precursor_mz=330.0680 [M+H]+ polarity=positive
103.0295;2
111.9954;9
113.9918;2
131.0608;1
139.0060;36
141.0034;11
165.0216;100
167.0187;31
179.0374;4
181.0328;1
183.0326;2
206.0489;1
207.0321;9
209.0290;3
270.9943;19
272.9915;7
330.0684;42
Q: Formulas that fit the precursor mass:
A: C13H16ClN3O3S (+1.9 ppm), C14H17ClNO4P (+7.1 ppm), C10H12ClN7O4 (-9.7 ppm); 85 CHNOPSFCl formulas within 10 ppm
Q: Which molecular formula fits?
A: C13H16ClN3O3S
Q: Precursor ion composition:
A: C13H17ClN3O3S+
Q: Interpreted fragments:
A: 270.9943 C10H8ClN2O3S+, 165.0216 C8H6ClN2+
Q: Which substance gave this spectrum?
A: 2-({6-chloroimidazo[1,2-a]pyridin-2-yl}methanesulfonyl)-N-(propan-2-yl)acetamide
Q: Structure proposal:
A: C(c1cn2cc(Cl)ccc2n1)S(=O)(=O)CC(=O)NC(C)C
Q: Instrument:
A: Bruker timsTOF Pro 2
Q: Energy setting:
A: 20/40/60 eV combined
Q: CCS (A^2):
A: 174.7
